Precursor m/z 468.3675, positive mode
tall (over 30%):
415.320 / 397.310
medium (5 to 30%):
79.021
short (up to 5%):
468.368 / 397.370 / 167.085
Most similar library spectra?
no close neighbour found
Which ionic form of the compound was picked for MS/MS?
[M+NH4]+
Neutral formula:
C27H46O5
Molecular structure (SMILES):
C1CC2(C)C(CC1O)C(CC)C(O)C1C2CC(O)C2(C)C(C(C)CC(C)C(=O)O)CCC12
Instrument:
Orbitrap ID-X
Energy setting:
NCE 15%
